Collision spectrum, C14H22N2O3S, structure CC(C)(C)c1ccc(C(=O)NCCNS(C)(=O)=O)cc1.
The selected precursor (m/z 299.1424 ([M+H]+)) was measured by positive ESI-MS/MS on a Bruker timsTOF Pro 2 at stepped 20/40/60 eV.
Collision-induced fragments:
+++ over 30%: 161.0968 | ++ 5 to 30%: 146.0732 118.0780 105.0702 91.0547 | + up to 5%: 299.1434 133.1018 117.0703
CCS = 175.5
